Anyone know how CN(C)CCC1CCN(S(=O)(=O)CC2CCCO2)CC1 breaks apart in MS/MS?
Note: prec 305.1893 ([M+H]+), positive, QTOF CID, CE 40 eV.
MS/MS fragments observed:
67.055 153 C5H7+
71.049 109 C4H7O+
82.065 175 C5H8N+
85.065 218 C5H9O+
110.097 247 C7H12N+
111.104 223 C7H13N+
112.113 999 C7H14N+
140.144 60 C9H18N+
149.028 28 C5H9O3S+
190.091 57 C8H16NO2S+
196.170 205
305.189 223 C14H29N2O3S+
